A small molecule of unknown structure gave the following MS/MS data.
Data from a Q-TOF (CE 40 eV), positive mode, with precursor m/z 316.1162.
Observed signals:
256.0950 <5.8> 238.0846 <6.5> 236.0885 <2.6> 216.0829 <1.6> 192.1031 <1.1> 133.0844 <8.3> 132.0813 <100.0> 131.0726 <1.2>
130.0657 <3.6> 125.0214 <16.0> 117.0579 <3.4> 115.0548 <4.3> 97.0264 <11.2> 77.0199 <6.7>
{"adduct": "[M+H]+", "fragments": "238.0846 C13H11F3N+, 132.0813 C9H10N+, 125.0214 C4H4F3O+, 97.0264 C3H4F3+, 77.0199 C3H3F2+", "formula": "C15H16F3NO3", "smiles": "C1(C(=O)OC)CCN(C(=O)CCC(F)(F)F)c2ccccc21", "name": "methyl 1-(4,4,4-trifluorobutanoyl)-1,2,3,4-tetrahydroquinoline-4-carboxylate"}
